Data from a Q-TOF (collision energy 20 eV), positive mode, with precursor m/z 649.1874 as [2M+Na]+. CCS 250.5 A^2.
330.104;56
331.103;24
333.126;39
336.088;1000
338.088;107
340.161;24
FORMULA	C14H19NO5S
FRAGMENTS	336.088 C14H19NNaO5S+
